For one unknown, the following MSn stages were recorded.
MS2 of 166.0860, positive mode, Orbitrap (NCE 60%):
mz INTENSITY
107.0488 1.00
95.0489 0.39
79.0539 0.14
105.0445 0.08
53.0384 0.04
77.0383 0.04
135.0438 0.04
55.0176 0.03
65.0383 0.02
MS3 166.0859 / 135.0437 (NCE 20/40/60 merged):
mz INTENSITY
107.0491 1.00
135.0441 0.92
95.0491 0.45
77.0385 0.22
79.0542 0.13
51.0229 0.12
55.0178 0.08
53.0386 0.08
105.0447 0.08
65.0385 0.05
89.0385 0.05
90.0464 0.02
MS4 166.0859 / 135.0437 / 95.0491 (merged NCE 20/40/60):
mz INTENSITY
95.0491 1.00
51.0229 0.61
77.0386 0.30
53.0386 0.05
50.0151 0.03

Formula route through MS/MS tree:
C9H12NO2+, minus CH5N gives C8H7O2+, minus C2O gives C6H7O+
- Precursor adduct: [M+H]+
- What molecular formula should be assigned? C9H11NO2
- Proposed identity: 4-[(methylamino)methyl]benzoic acid
- Which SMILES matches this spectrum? CNCc1ccc(C(=O)O)cc1
